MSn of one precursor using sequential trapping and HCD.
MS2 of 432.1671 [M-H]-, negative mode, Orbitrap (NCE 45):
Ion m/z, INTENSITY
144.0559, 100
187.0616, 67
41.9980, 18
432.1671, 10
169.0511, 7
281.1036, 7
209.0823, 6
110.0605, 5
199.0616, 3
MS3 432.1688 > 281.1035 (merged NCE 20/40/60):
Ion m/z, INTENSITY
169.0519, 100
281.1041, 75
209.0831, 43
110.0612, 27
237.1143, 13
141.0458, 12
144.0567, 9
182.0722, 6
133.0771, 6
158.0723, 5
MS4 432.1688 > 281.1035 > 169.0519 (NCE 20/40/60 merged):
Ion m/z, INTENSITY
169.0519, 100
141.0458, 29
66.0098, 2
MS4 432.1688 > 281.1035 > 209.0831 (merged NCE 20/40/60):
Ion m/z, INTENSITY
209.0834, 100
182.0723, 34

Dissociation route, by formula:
C23H22N5O4- -(C8H9NO2)-> C15H13N4O2- -(C6H8O2)-> C9H5N4-
C23H22N5O4- -(C8H9NO2)-> C15H13N4O2- -(C3H4O2)-> C12H9N4-
Which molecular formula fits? C23H23N5O4. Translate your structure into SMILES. O=C(NCc1ccc2c(c1)OCO2)C1CCCN(C(=O)c2cc(-c3ccncc3)n[nH]2)C1. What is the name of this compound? N-[(2H-1,3-BENZODIOXOL-5-YL)METHYL]-1-[5-(PYRIDIN-4-YL)-1H-PYRAZOLE-3-CARBONYL]PIPERIDINE-3-CARBOXAMIDE.
